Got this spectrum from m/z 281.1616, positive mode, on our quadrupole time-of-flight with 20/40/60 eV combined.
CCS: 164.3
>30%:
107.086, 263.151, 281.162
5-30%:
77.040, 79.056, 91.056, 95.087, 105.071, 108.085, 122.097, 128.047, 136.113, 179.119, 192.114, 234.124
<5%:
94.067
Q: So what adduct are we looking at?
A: [M+H]+
Q: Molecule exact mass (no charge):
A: 280.1535
Q: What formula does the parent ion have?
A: C13H21N4O3+
Q: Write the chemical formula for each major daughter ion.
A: 263.151 C13H19N4O2+, 234.124 C12H16N3O2+, 136.113 C9H14N+, 107.086 C8H11+, 91.056 C7H7+
Q: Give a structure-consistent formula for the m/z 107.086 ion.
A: C8H11+
Q: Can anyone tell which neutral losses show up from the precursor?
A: H2O (water) to 263.151
Q: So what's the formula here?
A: C13H20N4O3
Q: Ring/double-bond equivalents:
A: 6
Q: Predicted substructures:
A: amide, alcohol, secondary amine, piperidine
Q: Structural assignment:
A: Cc1nc(C(=O)NCC2(CO)CC23CCNCC3)no1
